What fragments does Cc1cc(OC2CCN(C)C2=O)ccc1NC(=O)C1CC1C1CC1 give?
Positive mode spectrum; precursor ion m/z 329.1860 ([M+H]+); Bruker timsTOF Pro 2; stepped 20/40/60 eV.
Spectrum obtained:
98.060 (999), 329.187 (828), 123.068 (823), 99.068 (426), 231.126 (386), 163.063 (241), 122.061 (235), 81.070 (219), 219.113 (147), 202.087 (143), 79.055 (134), 176.071 (133), 261.123 (101), 311.176 (96), 109.065 (91), 162.055 (91), 258.149 (87), 221.129 (85), 273.123 (85), 160.076 (78)
Collision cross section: 188.4
